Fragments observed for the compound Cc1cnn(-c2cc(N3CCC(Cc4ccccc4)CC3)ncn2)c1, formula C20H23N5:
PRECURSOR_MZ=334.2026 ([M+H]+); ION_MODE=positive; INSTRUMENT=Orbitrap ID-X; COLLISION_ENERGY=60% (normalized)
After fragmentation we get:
[83.060, 23] [91.054, 92] [95.060, 11] [117.070, 24] [121.064, 13] [131.085, 11] [133.076, 15] [188.093, 100] [189.101, 14] [200.093, 11] [202.109, 15] [214.109, 12] [225.139, 13] [228.124, 13] [242.140, 18] [334.202, 54]
